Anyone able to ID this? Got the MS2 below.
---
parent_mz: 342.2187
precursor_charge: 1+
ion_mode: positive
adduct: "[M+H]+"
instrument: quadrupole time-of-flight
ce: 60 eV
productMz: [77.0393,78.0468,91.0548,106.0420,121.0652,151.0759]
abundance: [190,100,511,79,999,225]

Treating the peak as [M+H]+ leaves a neutral of 342.2187 - 1.0073 = 341.2114 Da.
Searched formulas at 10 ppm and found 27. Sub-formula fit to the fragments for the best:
C13H27N9S +1.2 ppm, 100%
C20H27N3O2 +3.2 ppm, 100%
C15H28ClN7 +5.7 ppm, 100%
Both C20H27N3O2 and C13H27N9S annotate the same product ions, yet the formula is C20H27N3O2 (+3.2 ppm, RDBE 9).
Fragment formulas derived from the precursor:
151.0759 C9H11O2+, loss of C11H17N3
121.0652 C8H9O+, loss of C12H19N3O; methoxybenzyl
91.0548 C7H7+, loss of C13H21N3O2; benzyl/tropylium
78.0468 C6H6+, loss of C14H22N3O2
77.0393 C6H5+, loss of C14H23N3O2; phenyl
Substructures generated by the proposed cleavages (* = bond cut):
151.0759 *Cc1ccc(OC)cc1OC
Compound: COc1ccc(CNC2CCN(Cc3ccncc3)CC2)c(OC)c1; Formula: C20H27N3O2
